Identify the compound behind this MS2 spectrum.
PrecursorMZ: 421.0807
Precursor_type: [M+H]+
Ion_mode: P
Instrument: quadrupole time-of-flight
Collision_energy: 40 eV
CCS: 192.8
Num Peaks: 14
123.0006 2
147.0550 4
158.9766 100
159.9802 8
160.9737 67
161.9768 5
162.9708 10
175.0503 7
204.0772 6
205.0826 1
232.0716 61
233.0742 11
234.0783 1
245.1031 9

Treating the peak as [M+H]+ leaves a neutral of 421.0807 - 1.0073 = 420.0734 Da.
Accurate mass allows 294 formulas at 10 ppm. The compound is C19H18Cl2N4O3 (-5.2 ppm, 12 rings plus double bonds).
How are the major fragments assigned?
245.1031 C12H13N4O2+, loss of C7H6Cl2O
232.0716 C11H10N3O3+, loss of C8H9Cl2N
204.0772 C10H10N3O2+, loss of C9H9Cl2NO
175.0503 C9H7N2O2+, loss of C10H12Cl2N2O
158.9766 C7H5Cl2+, loss of C12H14N4O3
Each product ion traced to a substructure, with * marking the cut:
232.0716 *C(=O)c1cnc2c(c1C)c(=O)n(C)c(=O)n2C
204.0772 *c1cnc2c(c1C)c(=O)n(C)c(=O)n2C
158.9766 *Cc1cccc(Cl)c1Cl
Answer: C19H18Cl2N4O3, Cc1c(C(=O)N(C)Cc2cccc(Cl)c2Cl)cnc2c1c(=O)n(C)c(=O)n2C
